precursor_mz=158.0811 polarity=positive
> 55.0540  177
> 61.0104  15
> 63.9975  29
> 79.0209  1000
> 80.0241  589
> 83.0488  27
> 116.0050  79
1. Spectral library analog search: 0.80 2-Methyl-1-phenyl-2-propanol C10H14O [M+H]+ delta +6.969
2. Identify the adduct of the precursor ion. [M+H]+
3. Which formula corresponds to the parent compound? C7H11NO3
4. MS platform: Orbitrap ID-X
5. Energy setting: NCE 20%
